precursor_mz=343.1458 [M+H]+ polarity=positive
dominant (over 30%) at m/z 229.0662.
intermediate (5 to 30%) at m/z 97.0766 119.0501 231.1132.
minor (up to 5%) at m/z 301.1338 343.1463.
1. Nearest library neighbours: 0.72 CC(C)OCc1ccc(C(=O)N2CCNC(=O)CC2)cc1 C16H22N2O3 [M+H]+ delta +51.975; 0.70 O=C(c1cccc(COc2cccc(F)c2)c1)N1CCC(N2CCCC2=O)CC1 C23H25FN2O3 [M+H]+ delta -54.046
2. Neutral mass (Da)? 342.1380
3. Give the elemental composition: C19H19FN2O3
4. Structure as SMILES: O=C1CCN(C(=O)c2cccc(COc3cccc(F)c3)c2)CCN1
5. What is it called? 1-{3-[(3-fluorophenoxy)methyl]benzoyl}-1,4-diazepan-5-one
6. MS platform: Bruker timsTOF Pro 2
7. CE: 20 eV
8. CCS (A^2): 174.0
